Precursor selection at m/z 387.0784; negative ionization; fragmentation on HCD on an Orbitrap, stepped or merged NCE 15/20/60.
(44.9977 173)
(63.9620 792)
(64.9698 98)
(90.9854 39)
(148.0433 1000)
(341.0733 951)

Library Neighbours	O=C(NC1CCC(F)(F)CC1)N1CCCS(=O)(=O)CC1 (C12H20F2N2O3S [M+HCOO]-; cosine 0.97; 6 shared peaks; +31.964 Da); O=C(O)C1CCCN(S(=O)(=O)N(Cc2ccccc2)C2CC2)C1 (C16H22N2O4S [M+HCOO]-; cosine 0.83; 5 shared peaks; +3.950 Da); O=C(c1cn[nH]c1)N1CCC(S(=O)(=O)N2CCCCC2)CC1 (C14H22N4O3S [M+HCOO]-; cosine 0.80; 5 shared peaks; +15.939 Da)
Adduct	[M+HCOO]-
Neutral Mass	342.0805
Formula	C15H19ClN2O3S
Precursor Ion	C16H20ClN2O5S-
Smiles	O=C(NC1CCc2c(Cl)cccc21)N1CCCS(=O)(=O)CC1
